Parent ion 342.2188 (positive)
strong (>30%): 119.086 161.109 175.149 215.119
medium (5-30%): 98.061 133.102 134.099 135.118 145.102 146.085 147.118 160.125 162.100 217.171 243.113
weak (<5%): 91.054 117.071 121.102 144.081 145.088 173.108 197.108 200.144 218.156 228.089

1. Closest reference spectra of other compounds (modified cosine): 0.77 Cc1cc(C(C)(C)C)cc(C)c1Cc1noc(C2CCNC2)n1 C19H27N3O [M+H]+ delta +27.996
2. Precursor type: [M+H]+
3. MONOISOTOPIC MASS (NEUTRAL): 341.2103
4. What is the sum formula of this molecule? C20H27N3O2
5. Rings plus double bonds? 9
6. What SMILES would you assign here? Cc1cc(C(C)(C)C)cc(C)c1Cc1noc(C2CC(=O)N(C)C2)n1
7. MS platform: Bruker timsTOF Pro 2
8. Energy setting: 40 eV
9. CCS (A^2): 188.5
